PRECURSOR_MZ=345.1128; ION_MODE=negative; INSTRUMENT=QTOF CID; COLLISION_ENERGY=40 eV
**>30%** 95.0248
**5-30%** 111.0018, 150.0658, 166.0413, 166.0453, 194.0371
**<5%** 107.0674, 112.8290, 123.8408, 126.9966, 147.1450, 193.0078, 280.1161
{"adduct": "[M-H]-", "fragments": "194.0371 C10H9ClNO-, 193.0078 C10H6ClO2-, 150.0658 C7H8N3O-, 111.0018 C6H4Cl-", "formula": "C17H19ClN4O2", "rdbe": "10", "smiles": "CCc1nn(C)cc1NC(=O)c1cc(N2CCCC2=O)ccc1Cl"}
